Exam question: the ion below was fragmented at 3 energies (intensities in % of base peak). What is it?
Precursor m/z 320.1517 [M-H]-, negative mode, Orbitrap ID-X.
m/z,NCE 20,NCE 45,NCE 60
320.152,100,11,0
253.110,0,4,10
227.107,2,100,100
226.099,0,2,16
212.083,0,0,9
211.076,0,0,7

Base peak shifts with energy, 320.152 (C18H18N5O-) first, then 227.107 (C13H13N3O-) at the top of the ramp.
Fragments: 227.107 C13H13N3O-, 226.099 C13H12N3O-
Formula: C18H19N5O
Smiles: Cc1ccc(Oc2ccc(Nc3cc(C(C)C)ncn3)cc2)nn1
